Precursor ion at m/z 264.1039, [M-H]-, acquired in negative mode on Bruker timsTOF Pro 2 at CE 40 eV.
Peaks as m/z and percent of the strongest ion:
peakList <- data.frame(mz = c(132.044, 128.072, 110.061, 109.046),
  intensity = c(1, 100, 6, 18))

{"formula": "C14H16FNO3", "fragments": "128.072 C6H10NO2-, 110.061 C6H8NO-, 109.046 C7H6F-", "smiles": "O=C(Cc1ccccc1F)NC1CCC(C(=O)O)C1"}
